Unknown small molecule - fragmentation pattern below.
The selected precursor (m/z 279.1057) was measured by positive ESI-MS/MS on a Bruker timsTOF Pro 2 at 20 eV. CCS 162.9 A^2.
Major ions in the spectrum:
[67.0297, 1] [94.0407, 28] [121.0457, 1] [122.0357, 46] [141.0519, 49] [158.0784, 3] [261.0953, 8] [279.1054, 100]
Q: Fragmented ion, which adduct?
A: [M+H]+
Q: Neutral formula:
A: C13H12F2N4O
Q: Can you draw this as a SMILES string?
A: Nc1nccnc1C(=O)NCCc1c(F)cccc1F
Q: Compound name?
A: 3-amino-N-[2-(2,6-difluorophenyl)ethyl]pyrazine-2-carboxamide
